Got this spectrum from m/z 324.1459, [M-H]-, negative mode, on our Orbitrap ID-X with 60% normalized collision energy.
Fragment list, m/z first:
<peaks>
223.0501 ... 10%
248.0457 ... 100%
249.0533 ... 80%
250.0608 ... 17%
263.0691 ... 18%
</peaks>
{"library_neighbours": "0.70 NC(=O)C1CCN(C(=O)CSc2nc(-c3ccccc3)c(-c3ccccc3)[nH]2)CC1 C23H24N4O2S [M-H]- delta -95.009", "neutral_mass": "325.1539", "formula": "C17H19N5O2", "fragments": "263.0691 C15H9N3O2-, 250.0608 C14H8N3O2-, 249.0533 C14H7N3O2-, 248.0457 C14H6N3O2-, 223.0501 C13H7N2O2-", "name": "Pixantrone", "smiles": "C(N)CNc1ccc(NCCN)c2c1C(=O)c1ccncc1C2=O"}
